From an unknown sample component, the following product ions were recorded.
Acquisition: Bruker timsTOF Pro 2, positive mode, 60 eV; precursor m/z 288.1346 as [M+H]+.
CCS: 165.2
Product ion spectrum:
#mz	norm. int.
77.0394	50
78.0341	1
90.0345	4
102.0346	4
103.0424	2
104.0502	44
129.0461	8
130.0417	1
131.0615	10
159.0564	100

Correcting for [M+H]+, the parent compound comes out at 288.1346 - 1.0073 = 287.1273 Da.
29 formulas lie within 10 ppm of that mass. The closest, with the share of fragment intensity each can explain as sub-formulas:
C15H17N3O3 +1.2 ppm, 99%
C9H18N7O2P +4.8 ppm, 56%
C8H14FN9O2 +6.5 ppm, 96%
C13H14FN7 -7.5 ppm, 55%
The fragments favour C15H17N3O3 (+1.2 ppm; RDBE 9).
Can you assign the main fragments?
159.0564 C9H7N2O+, loss of C6H11NO2
131.0615 C8H7N2+, loss of C7H11NO3
129.0461 C8H5N2+, loss of C7H13NO3
102.0346 C7H4N+, loss of C8H14N2O3
90.0345 C6H4N+, loss of C9H14N2O3
77.0394 C6H5+, loss of C9H13N3O3; phenyl
With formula C15H17N3O3, the structure that explains the spectrum is Cn1nc(C(=O)NC(CC2CC2)C(=O)O)c2ccccc21.
Some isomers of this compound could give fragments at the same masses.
